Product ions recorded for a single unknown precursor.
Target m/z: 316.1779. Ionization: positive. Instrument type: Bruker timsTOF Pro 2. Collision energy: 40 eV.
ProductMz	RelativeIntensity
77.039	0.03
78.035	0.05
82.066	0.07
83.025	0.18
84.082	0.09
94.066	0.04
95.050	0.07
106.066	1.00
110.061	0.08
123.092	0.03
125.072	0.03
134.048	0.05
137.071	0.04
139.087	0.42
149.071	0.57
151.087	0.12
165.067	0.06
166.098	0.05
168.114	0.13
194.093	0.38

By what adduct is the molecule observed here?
[M+H]+
Annotation, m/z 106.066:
C7H8N+
To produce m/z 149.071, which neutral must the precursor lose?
C8H13N3O
Assigned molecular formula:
C16H21N5O2
Output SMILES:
Cc1noc(C2CCCN(C(=O)NC(C)c3cccnc3)C2)n1
Name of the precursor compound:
3-(3-methyl-1,2,4-oxadiazol-5-yl)-N-[1-(pyridin-3-yl)ethyl]piperidine-1-carboxamide
